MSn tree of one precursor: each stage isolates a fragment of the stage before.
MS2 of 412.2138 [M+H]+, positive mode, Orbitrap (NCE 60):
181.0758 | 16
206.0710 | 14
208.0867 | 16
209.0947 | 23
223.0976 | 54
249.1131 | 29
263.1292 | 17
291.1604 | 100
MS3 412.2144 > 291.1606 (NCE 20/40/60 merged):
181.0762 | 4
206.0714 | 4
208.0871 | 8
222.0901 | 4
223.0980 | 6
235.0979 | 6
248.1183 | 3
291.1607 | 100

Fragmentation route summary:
C25H26N5O+ -(C7H7NO)-> C18H19N4+
Formula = C25H25N5O
Class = Pyrroles / Substituted pyrroles
Smiles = O=C(Cn1cc(-c2ccccc2)c2ncnc(N3CCCCC3)c21)Nc1ccccc1
Name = N-PHENYL-2-[7-PHENYL-4-(PIPERIDIN-1-YL)-5H-PYRROLO[3,2-D]PYRIMIDIN-5-YL]ACETAMIDE
